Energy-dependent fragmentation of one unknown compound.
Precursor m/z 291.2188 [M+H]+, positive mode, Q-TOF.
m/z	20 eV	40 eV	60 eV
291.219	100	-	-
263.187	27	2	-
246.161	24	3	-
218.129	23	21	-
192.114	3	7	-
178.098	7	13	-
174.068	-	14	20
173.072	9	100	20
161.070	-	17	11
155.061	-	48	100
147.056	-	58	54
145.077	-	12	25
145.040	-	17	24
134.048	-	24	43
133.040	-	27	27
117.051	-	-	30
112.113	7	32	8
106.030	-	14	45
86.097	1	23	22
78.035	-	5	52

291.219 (C16H27N4O+) rules the low-energy spectrum, and 155.061 (C10H7N2+) rules the high-energy one.
- What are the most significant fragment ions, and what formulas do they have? 263.187 C14H23N4O+; 246.161 C14H20N3O+; 218.129 C12H16N3O+; 178.098 C9H12N3O+; 174.068 C9H8N3O+; 173.072 C10H9N2O+; 161.070 C9H9N2O+; 155.061 C10H7N2+
- What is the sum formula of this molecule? C16H26N4O
- Proposed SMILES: CCN(CC)C1CCN(c2ncccc2C(=O)N(C)C)C1
